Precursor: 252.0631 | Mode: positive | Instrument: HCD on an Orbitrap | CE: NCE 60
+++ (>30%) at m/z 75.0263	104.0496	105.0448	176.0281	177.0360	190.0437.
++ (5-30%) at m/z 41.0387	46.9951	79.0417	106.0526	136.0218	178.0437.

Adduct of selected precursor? [M+H]+
Enter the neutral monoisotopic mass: 251.0551
What's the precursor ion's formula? C11H14N3S2+
Major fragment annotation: 177.0360 C8H7N3S+, 176.0281 C8H6N3S+, 75.0263 C3H7S+
Note: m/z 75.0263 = C3H7S+
Molecular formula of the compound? C11H13N3S2
Sum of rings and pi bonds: 7
Structural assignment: n1cccc(-c2csc(NCCSC)n2)c1
